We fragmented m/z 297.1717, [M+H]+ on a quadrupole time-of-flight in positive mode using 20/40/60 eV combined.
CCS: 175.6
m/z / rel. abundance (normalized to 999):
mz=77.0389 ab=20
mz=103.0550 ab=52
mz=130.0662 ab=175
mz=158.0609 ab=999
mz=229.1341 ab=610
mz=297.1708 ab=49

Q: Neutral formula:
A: C17H20N4O
Q: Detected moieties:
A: amide, benzene ring, indole, imidazole
Q: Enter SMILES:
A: Cc1[nH]c2ccccc2c1C(=O)NCC(C)Cn1ccnc1
Q: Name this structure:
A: N-[3-(1H-imidazol-1-yl)-2-methylpropyl]-2-methyl-1H-indole-3-carboxamide
